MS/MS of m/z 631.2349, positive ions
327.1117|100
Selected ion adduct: [2M+Na]+
Identify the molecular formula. C16H17FN2O3
Fragmentation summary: 327.1117 C16H17FN2NaO3+
RDB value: 9
Which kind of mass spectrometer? Bruker timsTOF Pro 2
Which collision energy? 40 eV
Collision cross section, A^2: 250.1
